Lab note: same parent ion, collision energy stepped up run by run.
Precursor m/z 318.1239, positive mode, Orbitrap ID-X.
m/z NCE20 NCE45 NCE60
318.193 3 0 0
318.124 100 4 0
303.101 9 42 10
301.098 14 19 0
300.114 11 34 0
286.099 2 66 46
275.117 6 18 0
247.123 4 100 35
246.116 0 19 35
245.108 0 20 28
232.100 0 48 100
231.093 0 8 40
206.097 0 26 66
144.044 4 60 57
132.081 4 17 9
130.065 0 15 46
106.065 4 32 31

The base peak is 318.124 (C19H16N3O2+) when the collision energy is low and 232.100 (C16H12N2+) when it is high.
{"adduct": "[M+H]+", "fragments": "303.101 C18H13N3O2+; 301.098 C19H13N2O2+; 300.114 C19H14N3O+; 286.099 C18H12N3O+; 275.117 C18H15N2O+; 247.123 C17H15N2+; 246.116 C17H14N2+; 245.108 C17H13N2+", "formula": "C19H15N3O2", "class": "Organoheterocyclic compounds > Indoles and derivatives > N-alkylindoles", "smiles": "Cn1cc(C2=C(c3cccc(N)c3)C(=O)NC2=O)c2ccccc21", "name": "CP21R7"}
